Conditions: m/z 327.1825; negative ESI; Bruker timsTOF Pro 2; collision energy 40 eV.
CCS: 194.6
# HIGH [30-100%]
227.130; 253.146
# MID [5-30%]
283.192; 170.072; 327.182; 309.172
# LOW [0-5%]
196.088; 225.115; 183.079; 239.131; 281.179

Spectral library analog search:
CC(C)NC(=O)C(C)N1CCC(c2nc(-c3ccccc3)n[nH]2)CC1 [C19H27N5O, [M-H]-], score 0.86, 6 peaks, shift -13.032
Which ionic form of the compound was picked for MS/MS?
[M-H]-
Formula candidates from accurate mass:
C18H24N4O2 (-0.5 ppm), C11H24N10S (-2.5 ppm), C16H29N2O3P (-5.5 ppm), C12H26F2N4O4 (-7.4 ppm); 29 CHNOPSFCl formulas within 10 ppm
Anyone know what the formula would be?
C18H24N4O2
Fragment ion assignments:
309.172 C18H21N4O-; 283.192 C17H23N4-; 253.146 C15H17N4-; 227.130 C13H15N4-; 225.115 C13H13N4-; 196.088 C12H10N3-; 170.072 C10H8N3-
Annotation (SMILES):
O=C(O)CCCCN1CCC(c2nc(-c3ccccc3)n[nH]2)CC1
